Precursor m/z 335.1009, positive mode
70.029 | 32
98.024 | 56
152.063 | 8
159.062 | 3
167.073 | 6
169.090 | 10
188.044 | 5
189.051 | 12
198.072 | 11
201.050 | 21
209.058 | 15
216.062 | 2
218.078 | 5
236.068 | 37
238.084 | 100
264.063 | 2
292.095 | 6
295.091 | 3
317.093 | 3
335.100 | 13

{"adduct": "[M+H-NH3]+", "formula": "C17H16F3N3O2", "neutral_losses": "CHNO (isocyanic acid) to 292.095", "smiles": "NC(=O)NCCC(=O)Nc1ccc(-c2ccccc2)c(C(F)(F)F)c1", "instrument": "Bruker timsTOF Pro 2", "collision_energy": "stepped 20/40/60 eV", "ccs": "180.6"}
